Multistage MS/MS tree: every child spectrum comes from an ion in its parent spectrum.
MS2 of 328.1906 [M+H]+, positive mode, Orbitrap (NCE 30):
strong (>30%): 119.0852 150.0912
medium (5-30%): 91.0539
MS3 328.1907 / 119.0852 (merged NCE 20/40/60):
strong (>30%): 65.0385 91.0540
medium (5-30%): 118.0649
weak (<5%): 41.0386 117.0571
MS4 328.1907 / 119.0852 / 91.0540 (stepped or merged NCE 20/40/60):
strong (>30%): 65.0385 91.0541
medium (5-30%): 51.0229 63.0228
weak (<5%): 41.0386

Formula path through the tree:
C20H26NO3+, minus C11H15NO3 gives C9H11+, minus C2H4 gives C7H7+
So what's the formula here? C20H25NO3
Give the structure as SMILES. CCC(C(=O)NCC(OC)c1ccccc1OC)c1ccccc1
